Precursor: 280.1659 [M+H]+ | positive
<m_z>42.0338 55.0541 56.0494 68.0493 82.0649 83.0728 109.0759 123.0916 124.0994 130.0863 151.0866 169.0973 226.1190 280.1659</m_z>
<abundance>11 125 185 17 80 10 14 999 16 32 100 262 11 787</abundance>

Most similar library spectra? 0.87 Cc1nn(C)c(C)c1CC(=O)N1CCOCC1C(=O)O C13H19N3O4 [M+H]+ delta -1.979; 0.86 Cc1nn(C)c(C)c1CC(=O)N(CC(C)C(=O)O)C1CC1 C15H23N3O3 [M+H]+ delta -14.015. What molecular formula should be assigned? C14H21N3O3. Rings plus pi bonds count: 6. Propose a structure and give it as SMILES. Cc1nn(C)c(C)c1CC(=O)N(CC(=O)O)CC1CC1. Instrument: Orbitrap ID-X, MSn scans merged into one pseudo-MS2. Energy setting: NCE 20/30/40/45/60 merged.
